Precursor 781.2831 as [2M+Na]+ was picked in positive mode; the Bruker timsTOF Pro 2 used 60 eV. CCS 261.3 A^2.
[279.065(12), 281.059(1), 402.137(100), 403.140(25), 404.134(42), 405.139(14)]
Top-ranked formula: C19H23ClFN3O2.
